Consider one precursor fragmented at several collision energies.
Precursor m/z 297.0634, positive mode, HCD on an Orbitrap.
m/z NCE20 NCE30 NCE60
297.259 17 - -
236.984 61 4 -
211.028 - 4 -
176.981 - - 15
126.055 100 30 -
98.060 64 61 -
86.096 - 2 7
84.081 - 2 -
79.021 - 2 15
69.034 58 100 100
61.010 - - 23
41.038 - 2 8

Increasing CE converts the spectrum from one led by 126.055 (C6H8NO2+) to one led by 69.034 (C4H5O+).
Question: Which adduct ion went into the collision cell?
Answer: [M+H]+
Question: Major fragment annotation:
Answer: 126.055 C6H8NO2+; 98.060 C5H8NO+; 69.034 C4H5O+
Question: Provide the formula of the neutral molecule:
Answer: C13H13ClN2O4
Question: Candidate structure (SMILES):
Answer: O=C(CNC(=O)C1CC1)Nc1ccc(Cl)c(C(=O)O)c1
